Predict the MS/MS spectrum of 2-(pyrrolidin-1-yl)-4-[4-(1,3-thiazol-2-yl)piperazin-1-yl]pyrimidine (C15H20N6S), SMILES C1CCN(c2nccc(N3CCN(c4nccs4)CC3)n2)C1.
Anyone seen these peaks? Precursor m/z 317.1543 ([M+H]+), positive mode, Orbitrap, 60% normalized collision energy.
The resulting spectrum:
[58.995, 4]
[86.006, 4] [C3H4NS+]
[95.060, 3]
[100.021, 12]
[122.071, 13] [C6H8N3+]
[127.032, 54] [C5H7N2S+]
[137.082, 3] [C6H9N4+]
[148.087, 11] [C8H10N3+]
[149.082, 20] [C7H9N4+]
[153.048, 52] [C7H9N2S+]
[163.111, 4]
[164.118, 7]
[189.113, 14] [C10H13N4+]
[191.129, 100] [C10H15N4+]
[217.145, 18] [C12H17N4+]
[317.154, 10] [C15H21N6S+]
